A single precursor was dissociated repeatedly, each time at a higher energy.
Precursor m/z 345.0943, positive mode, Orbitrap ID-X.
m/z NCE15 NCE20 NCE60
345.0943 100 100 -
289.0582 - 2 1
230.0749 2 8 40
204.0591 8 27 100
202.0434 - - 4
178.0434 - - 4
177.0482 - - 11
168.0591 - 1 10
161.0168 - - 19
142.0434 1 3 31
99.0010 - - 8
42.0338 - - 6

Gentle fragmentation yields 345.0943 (C15H17N6S2+) as the main ion, while stronger fragmentation makes 204.0591 (C10H10N3S+) the main ion.
ADDUCT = [M+H]+
FORMULA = C15H16N6S2
SMILES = Cc1nnc(N2CCN(c3ccc(-c4cccs4)nn3)CC2)s1
